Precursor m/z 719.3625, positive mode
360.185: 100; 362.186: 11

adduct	[2M+H]+
formula	C18H25N5OS
fragments	360.185 C18H26N5OS+
instrument	Bruker timsTOF Pro 2
collision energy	20 eV
ccs	260.2
